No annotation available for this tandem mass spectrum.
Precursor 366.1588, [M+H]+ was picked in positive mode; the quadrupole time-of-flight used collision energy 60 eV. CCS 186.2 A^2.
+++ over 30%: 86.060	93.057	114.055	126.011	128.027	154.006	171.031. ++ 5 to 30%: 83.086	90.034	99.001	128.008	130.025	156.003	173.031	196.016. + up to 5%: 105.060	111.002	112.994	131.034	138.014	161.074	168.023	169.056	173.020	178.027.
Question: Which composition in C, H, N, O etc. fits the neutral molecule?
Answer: C18H24ClN3O3
Question: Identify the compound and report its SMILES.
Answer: CC(=O)N(C)CC(=O)Nc1ccc(Cl)c(C(=O)NC2CCCCC2)c1
Question: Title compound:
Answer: 2-chloro-N-cyclohexyl-5-[2-(N-methylacetamido)acetamido]benzamide
